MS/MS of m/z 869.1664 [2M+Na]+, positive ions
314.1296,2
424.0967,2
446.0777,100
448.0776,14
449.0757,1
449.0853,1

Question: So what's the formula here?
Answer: C21H17N3O5S
Question: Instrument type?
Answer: Bruker timsTOF Pro 2
Question: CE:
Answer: 40 eV
Question: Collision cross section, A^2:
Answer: 277.3
